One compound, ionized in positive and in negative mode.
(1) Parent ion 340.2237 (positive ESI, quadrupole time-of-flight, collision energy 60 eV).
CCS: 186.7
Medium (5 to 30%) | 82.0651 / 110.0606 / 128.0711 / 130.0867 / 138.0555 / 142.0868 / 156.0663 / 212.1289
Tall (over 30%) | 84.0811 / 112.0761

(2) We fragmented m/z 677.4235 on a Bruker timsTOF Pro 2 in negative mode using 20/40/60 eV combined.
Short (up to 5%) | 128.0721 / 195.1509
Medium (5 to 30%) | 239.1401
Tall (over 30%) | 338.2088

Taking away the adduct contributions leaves 339.2164 from 340.2237 as [M+H]+; 339.2154 from 677.4235 as [2M-H]-.
Q: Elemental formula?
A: C17H29N3O4
Q: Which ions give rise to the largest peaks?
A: from the [M+H]+ precursor, 142.0868 C7H12NO2+, 130.0867 C6H12NO2+, 112.0761 C6H10NO+, 110.0606 C6H8NO+, 84.0811 C5H10N+
Q: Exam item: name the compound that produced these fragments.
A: 1-{1-[(2-methylpropyl)carbamoyl]piperidine-3-carbonyl}piperidine-4-carboxylic acid
Q: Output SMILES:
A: CC(C)CNC(=O)N1CCCC(C(=O)N2CCC(C(=O)O)CC2)C1
